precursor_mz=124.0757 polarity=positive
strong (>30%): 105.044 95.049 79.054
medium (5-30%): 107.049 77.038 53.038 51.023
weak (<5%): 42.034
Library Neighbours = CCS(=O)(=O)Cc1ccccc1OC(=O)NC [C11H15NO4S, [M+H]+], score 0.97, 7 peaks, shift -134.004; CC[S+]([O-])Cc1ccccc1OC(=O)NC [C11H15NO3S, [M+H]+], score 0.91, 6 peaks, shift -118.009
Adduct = [M+H]+
Formula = C7H9NO
Fragments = 107.049 C7H7O+, 95.049 C6H7O+, 79.054 C6H7+
Diagnostic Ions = 77.038 = phenyl
Rdbe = 4
Groups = phenol; primary amine; benzene ring
Smiles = NCc1ccccc1O
Name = 2-(Aminomethyl)phenol
Reported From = Reseda odorata, Fagopyrum esculentum
Instrument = Orbitrap ID-X
Collision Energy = NCE 60%
